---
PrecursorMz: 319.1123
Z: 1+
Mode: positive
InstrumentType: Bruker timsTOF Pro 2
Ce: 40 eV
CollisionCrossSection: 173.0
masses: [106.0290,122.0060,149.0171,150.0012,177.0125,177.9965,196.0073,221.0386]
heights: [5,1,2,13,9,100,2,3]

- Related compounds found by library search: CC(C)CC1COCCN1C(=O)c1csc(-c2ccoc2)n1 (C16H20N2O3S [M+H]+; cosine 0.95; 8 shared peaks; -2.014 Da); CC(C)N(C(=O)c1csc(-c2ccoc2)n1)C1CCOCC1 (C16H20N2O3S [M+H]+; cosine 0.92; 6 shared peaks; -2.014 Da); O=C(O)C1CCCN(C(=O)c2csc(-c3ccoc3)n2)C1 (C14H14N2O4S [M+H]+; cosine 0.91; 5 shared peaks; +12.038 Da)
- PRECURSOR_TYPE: [M+H]+
- Elemental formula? C16H18N2O3S
- What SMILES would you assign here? O=C(c1csc(-c2ccoc2)n1)N1CCOCC1CC1CC1
